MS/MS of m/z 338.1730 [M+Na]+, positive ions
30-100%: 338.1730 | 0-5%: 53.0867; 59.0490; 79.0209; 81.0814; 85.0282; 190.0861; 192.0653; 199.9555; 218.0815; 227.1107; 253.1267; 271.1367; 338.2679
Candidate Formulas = C11H27ClFN5O2 (+0.2 ppm), C19H25NO3 (+1.1 ppm), C9H23F2N7O3 (+2.3 ppm), C13H26N5O2P (+4.3 ppm), C9H26FN7O2S (-4.7 ppm); 11 CHNOPSFCl formulas within 5 ppm
Formula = C19H25NO3
Smiles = O=C(CCCCC=Cc1ccc2c(c1)OCO2)N1CCCCC1
Name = (E)-Piperolein A
Reported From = Piper nigrum
Instrument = Orbitrap ID-X
Collision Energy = merged NCE 20/30/60
